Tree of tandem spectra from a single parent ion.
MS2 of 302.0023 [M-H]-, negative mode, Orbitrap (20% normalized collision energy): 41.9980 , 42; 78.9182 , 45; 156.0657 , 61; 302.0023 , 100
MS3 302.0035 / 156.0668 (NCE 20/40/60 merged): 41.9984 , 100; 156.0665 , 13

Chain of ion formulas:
C11H13BrNO4-, minus C4H3BrO gives C7H10NO3-
1. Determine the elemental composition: C11H14BrNO4
2. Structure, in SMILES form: O=C(NCC1(O)CCOCC1)c1ccc(Br)o1
